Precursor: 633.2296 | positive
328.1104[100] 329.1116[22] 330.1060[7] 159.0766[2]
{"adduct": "[2M+Na]+", "formula": "C15H19N3O2S", "precursor_ion": "C30H38N6NaO4S2+", "rdbe": "8", "instrument": "Bruker timsTOF Pro 2", "collision_energy": "20 eV", "ccs": "245.3"}
